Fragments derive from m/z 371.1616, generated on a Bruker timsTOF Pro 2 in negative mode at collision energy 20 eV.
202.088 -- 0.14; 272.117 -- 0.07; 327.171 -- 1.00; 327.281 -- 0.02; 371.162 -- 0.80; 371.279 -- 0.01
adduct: [M-H]-
formula: C20H24N2O5
groups: carboxylic acid, amide, imide, benzene ring, piperidine
smiles: CCCCN1C(=O)c2ccc(C(=O)N3CC(C(=O)O)CCC3C)cc2C1=O
